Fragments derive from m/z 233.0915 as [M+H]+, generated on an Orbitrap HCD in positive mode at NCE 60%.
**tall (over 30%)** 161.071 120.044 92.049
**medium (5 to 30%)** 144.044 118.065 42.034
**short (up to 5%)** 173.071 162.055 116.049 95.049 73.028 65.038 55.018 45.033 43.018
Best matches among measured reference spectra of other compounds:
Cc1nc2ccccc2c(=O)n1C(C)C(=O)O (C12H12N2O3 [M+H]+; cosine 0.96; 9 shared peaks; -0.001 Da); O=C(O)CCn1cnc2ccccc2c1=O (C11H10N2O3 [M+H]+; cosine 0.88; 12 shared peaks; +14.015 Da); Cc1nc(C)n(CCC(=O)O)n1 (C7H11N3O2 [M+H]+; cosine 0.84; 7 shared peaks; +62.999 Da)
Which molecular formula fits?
C12H12N2O3
rdbe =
8
Inferred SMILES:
n1c(C)n(CCC(=O)O)c(=O)c2ccccc12
Name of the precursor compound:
3-(2-METHYL-4-OXO-4H-QUINAZOLIN-3-YL)-PROPIONIC ACID
